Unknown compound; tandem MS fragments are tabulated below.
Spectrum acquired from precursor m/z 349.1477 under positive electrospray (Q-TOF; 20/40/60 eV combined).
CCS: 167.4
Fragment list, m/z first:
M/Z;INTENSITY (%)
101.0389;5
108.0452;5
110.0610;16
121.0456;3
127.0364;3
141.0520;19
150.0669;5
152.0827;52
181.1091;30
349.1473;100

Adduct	[M+H]+
Formula	C17H18F2N4O2
Smiles	C1CN(C(=O)CCc2cccc(F)c2F)CC1c1cc(O)nc(N)n1
